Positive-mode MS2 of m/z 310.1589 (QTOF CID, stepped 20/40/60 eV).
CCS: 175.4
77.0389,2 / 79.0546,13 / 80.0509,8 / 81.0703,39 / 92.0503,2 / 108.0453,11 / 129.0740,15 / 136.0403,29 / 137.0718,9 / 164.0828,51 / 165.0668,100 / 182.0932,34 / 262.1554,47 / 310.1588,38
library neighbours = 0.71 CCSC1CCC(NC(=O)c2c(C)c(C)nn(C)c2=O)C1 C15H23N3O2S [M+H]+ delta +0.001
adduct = [M+H]+
neutral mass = 309.1511
candidate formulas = C15H23N3O2S (+1.7 ppm), C13H28NO3PS (-3.6 ppm), C20H20FNO (-4.1 ppm), C16H24NO3P (+7.3 ppm), C13H22F3N3S (+9.6 ppm); 26 CHNOPSFCl formulas within 10 ppm
formula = C15H23N3O2S
smiles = Cc1c(C)nn(C)c(=O)c1C(=O)NC1CCCC(SC)C1
name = 2,5,6-trimethyl-N-[3-(methylsulfanyl)cyclohexyl]-3-oxo-2,3-dihydropyridazine-4-carboxamide
